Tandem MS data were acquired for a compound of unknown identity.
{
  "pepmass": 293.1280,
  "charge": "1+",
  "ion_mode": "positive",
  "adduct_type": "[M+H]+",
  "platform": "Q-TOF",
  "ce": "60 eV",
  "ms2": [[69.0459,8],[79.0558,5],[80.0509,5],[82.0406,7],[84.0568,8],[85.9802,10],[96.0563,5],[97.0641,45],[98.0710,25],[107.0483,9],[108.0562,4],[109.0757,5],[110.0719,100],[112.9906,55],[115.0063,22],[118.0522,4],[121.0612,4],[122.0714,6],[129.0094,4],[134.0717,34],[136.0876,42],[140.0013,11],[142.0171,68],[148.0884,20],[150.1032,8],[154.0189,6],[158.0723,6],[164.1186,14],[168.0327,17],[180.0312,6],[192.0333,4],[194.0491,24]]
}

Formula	C13H17ClN6
Smiles	Cn1cnnc1CC1CCN(c2ncc(Cl)cn2)CC1
Name	5-chloro-2-{4-[(4-methyl-4H-1,2,4-triazol-3-yl)methyl]piperidin-1-yl}pyrimidine
